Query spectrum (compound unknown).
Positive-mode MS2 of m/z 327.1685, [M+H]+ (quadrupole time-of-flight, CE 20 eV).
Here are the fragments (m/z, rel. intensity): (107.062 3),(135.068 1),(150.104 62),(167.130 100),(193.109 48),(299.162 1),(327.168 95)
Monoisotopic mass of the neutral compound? 326.1604
Proposed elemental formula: C15H18N8O
What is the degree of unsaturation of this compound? 11
Any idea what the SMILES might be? C1(NC(=O)Nc2ccc3[nH]nnc3c2)CCCn2nc(CC)nc21
